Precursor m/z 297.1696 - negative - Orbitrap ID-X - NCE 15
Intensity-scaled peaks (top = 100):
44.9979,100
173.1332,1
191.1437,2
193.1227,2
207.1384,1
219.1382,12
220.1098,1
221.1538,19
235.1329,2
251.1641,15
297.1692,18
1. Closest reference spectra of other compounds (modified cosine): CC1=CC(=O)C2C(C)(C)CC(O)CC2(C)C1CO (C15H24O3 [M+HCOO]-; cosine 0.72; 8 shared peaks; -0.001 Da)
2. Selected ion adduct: [M+HCOO]-
3. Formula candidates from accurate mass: C9H25N4O2P (-0.5 ppm), C10H25ClN4O (-1.2 ppm), C8H21FN6O2 (+1.6 ppm), C13H26F2S (-3.7 ppm), C15H24O3 (-4.6 ppm)
4. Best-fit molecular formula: C15H24O3
5. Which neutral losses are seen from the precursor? CH2O2 (formic acid from the adduct) to 251.1641
6. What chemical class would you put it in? Organic oxygen compounds > Organooxygen compounds > Carbonyl compounds
7. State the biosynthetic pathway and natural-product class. Terpenoids; Sesquiterpenoids; Drimane sesquiterpenoids
8. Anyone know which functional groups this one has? ketone; alcohol
9. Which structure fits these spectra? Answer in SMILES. CC1=CC(=O)C2C(C)(C)CCCC2(C)C1(O)CO
10. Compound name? 9alpha,11-Dihydroxydrim-7-en-6-one
11. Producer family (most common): Trichocomaceae
